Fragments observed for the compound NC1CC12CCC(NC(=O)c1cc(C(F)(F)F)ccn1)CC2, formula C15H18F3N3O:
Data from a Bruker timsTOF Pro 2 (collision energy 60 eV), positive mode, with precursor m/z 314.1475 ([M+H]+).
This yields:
large (above 30% of base peak) | 124.1125 146.0214
medium (5-30%) | 77.0385 79.0543 82.0648 91.0551 95.0860 96.0809 126.0154
small (below 5%) | 80.0491 81.0703 105.0697 107.0864 109.0883
Ion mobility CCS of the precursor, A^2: 172.9
